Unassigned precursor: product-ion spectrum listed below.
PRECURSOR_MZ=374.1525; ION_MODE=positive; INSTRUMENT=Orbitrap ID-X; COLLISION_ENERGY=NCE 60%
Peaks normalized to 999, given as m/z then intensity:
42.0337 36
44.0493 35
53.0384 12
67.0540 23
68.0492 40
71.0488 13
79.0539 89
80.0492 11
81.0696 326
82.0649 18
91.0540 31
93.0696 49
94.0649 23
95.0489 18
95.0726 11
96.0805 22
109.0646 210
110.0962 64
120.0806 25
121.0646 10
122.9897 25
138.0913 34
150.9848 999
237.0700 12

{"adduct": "[M+H]+", "neutral_mass": "373.1460", "formula": "C19H23N3O3S", "rdbe": "10", "smiles": "o1ccc2sc(C(=O)N3CCN(C(=O)C4CC45CCNCC5)CC3)cc12"}
